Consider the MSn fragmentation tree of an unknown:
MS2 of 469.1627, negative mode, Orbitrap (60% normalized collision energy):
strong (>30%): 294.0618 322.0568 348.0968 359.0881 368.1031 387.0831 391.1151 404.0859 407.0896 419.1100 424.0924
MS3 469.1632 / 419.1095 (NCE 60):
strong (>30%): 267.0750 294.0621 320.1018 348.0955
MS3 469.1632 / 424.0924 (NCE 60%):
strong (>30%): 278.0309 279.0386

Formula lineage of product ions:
C22H22FN6O5-, minus C2H7F gives C20H15N6O5-
Adduct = [M-H]-
Formula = C22H23FN6O5
Smiles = COc1cc(Nc2ncc(F)c(Nc3ccc4c(n3)NC(=O)C(C)(C)O4)n2)cc(OC)c1OC
